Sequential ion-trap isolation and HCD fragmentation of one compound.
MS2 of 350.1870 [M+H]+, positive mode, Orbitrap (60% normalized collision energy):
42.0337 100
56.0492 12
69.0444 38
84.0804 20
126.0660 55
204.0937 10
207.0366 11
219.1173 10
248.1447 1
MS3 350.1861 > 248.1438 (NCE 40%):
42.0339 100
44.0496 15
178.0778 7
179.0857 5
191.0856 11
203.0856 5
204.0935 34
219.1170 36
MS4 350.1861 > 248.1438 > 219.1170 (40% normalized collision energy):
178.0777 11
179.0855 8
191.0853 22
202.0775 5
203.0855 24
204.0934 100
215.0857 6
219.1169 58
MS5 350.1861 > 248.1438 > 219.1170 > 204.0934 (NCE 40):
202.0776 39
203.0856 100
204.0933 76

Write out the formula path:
C21H24N3O2+ -(C3H6N2O2)-> C18H18N+ -(CH3N)-> C17H15+ -(CH3)-> C16H12+
{"formula": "C21H23N3O2", "smiles": "Cc1noc(CN2CCC(O)(c3ccc(-c4ccccc4)cc3)CC2)n1"}
